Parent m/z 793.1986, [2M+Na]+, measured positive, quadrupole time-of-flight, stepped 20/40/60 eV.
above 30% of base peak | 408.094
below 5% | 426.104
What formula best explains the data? C20H14F3N3O2
Write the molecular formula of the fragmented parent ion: C40H28F6N6NaO4+
